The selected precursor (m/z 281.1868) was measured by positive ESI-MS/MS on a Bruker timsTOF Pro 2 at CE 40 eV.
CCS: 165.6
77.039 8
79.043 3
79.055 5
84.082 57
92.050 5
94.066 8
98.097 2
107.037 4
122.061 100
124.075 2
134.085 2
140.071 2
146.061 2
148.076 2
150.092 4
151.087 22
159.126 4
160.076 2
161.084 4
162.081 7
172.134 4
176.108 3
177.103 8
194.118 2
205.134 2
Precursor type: [M+H]+. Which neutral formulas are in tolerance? C8H24N8OS (+0.5 ppm), C15H24N2O3 (+3.0 ppm), C9H25N6O2P (+6.6 ppm), C10H22F2N6O (-10.0 ppm); 14 CHNOPSFCl formulas within 10 ppm. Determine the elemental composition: C15H24N2O3. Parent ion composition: C15H25N2O3+. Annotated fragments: 177.103 C10H13N2O+, 162.081 C9H10N2O+, 151.087 C8H11N2O+, 122.061 C7H8NO+, 94.066 C6H8N+, 84.082 C5H10N+, 79.055 C6H7+, 77.039 C6H5+. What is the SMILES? COCC1CN(Cc2cccc(OC)n2)CC(C)(C)O1. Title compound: 6-(methoxymethyl)-4-[(6-methoxypyridin-2-yl)methyl]-2,2-dimethylmorpholine.
